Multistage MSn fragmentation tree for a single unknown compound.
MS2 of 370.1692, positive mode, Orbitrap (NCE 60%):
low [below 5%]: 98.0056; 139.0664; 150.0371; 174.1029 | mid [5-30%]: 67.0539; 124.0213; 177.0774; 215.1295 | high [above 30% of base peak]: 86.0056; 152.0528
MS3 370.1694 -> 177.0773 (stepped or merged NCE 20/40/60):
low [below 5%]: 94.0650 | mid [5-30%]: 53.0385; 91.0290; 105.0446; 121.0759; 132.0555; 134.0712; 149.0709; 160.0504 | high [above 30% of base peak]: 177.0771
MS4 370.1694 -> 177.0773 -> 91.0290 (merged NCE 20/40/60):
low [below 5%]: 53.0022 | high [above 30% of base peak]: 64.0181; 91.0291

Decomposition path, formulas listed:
C19H24N5OS+ -(C11H15NS)-> C8H9N4O+
ADDUCT	[M+H]+
FORMULA	C19H23N5OS
SMILES	Cc1cc(C(=O)NC2(c3nccs3)CCCC2)c2cnn(C(C)C)c2n1
